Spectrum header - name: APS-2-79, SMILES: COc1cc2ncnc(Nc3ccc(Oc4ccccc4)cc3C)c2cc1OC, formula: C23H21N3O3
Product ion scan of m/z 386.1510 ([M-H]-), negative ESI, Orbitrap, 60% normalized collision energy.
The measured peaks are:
# +++ [above 30% of base peak]
328.1078 [C20H14N3O2-]
# ++ [5-30%]
93.0344 [C6H5O-] 223.0744 234.0666 250.0615 251.0692 300.1131 301.0970 310.0973 [C20H12N3O-] 313.0850 326.0921 [C20H12N3O2-] 341.0788 355.0944 [C21H13N3O3-] 356.1022 [C21H14N3O3-]
# + [below 5%]
279.0638 370.1182 [C22H16N3O3-]
